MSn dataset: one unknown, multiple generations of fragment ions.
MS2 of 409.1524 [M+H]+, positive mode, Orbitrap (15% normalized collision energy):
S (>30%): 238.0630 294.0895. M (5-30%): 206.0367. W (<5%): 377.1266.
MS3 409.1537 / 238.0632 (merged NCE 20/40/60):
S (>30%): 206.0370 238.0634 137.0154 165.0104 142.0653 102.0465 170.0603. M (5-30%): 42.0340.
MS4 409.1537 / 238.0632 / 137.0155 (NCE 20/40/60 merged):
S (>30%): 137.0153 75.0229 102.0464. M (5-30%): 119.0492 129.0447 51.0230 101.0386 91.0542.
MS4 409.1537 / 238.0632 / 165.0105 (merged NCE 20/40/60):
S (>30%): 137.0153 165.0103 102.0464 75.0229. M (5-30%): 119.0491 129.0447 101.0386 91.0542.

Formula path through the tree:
C20H26ClN2O5+, minus C8H13NO3 gives C12H13ClNO2+
FORMULA	C20H25ClN2O5
SMILES	CCOC(=O)C1=C(COCCN)NC(C)=C(C(=O)OC)C1c1ccccc1Cl
NAME	Levamlodipine
